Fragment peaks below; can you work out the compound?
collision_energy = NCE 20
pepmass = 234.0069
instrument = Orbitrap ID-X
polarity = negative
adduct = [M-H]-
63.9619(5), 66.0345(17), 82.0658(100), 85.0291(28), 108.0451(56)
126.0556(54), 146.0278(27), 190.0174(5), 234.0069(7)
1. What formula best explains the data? C7H9NO6S
2. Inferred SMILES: NC1(C(=O)O)CS(=O)(=O)C2C(C(=O)O)C21
